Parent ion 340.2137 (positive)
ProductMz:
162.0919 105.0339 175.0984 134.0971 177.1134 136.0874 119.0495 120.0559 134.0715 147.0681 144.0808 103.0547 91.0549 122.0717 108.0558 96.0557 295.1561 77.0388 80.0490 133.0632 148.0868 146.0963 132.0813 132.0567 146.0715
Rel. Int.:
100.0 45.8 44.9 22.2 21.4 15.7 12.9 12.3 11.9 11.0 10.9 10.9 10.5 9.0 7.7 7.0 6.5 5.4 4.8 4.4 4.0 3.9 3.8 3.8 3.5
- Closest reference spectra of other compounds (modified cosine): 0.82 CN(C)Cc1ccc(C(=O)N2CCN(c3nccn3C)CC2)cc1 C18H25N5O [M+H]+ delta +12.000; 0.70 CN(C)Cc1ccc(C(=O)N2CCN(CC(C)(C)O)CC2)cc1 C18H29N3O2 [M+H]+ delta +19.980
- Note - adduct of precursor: [M+H]+
- Chemical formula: C19H25N5O
- Give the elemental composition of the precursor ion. C19H26N5O+
- Assign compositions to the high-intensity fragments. 175.0984 C9H11N4+, 162.0919 C10H12NO+, 105.0339 C7H5O+
- Can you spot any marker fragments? 105.0339 = benzoyl
- Name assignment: dimethyl({4-[4-(pyridazin-3-yl)-1,4-diazepane-1-carbonyl]phenyl}methyl)amine
- Give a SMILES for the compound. C1CCN(c2cccnn2)CCN1C(=O)c1ccc(CN(C)C)cc1
- Which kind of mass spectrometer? Bruker timsTOF Pro 2
- Energy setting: 40 eV
- Collision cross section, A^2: 172.5
